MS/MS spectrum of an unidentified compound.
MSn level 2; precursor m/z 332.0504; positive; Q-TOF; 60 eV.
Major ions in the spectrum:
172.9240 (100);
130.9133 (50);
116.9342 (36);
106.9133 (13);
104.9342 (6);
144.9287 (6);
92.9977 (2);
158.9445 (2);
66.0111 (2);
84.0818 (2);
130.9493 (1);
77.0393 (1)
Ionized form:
[M+H]+
State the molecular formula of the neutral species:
C13H18BrNO4
Which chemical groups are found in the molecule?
amide, methoxy, morpholine, furan, aryl bromide
Please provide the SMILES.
COCC1CN(C(=O)c2ccoc2Br)CC(C)(C)O1
